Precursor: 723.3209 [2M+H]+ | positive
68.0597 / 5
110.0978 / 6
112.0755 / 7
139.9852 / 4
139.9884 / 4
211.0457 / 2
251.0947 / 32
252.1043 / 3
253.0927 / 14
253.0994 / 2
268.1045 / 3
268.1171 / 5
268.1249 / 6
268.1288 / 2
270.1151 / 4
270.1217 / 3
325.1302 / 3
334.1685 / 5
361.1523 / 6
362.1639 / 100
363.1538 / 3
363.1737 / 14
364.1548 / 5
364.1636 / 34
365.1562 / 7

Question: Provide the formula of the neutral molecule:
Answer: C19H24ClN3O2
Question: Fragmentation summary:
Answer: 362.1639 C19H25ClN3O2+, 334.1685 C18H25ClN3O+, 251.0947 C13H16ClN2O+, 139.9884 C6H3ClNO+, 112.0755 C6H10NO+, 110.0978 C7H12N+
Question: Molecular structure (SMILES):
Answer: O=C(NC1CCCCCN(C(=O)c2ccncc2Cl)C1)C1CC12CC2
Question: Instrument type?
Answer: Bruker timsTOF Pro 2
Question: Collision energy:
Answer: 20/40/60 eV combined
Question: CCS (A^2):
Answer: 284.1
